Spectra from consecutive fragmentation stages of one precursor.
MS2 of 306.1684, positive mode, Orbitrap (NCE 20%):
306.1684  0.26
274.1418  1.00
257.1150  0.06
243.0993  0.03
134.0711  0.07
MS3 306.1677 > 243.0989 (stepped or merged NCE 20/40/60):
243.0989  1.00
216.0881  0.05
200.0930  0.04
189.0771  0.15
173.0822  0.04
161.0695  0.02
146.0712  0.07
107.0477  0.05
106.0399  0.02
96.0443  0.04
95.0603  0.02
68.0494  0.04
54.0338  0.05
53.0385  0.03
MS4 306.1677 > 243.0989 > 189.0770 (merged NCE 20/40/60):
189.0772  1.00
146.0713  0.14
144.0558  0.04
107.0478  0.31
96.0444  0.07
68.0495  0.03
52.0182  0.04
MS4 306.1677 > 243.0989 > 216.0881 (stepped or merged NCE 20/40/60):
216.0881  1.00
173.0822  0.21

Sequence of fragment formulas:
C13H20N7O2+ -(C2H9NO)-> C11H11N6O+ -(C2H2N2)-> C9H9N4O+
C13H20N7O2+ -(C2H9NO)-> C11H11N6O+ -(CHN)-> C10H10N5O+
- Which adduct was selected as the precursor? [M+H]+
- Identify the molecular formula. C13H19N7O2
- What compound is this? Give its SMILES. COCc1nc2n(n1)CC(NC(=O)Nc1cnn(C)c1)CC2
